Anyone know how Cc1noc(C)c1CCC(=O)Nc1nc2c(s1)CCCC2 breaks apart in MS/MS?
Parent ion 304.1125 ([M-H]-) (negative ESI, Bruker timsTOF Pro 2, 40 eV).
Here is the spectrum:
MZ: 83.0503 106.0678 108.0456 124.0770 126.0386 138.0380 152.0411 153.0491
Abund: 0.12 0.04 0.10 0.03 0.24 0.13 0.29 1.00
ion: - [C7H8N-] [C6H6NO-] [C7H10NO-] [C6H8NS-] [C7H8NS-] [C7H8N2S-] [C7H9N2S-]
Collision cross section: 178.1
